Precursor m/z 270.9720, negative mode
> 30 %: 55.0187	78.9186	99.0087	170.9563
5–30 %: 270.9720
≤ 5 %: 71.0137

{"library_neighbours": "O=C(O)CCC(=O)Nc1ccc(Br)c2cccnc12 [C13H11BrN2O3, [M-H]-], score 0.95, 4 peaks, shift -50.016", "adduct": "[M-H]-", "formula": "C9H9BrN2O3", "precursor_ion": "C9H8BrN2O3-", "class": "Organic nitrogen compounds > Organonitrogen compounds > N-arylamides", "smiles": "O=C(O)CCC(=O)Nc1ccc(Br)cn1", "name": "Bikinin", "instrument": "Orbitrap ID-X, MSn scans merged into one pseudo-MS2", "collision_energy": "stepped or merged NCE 15/20/40/60"}
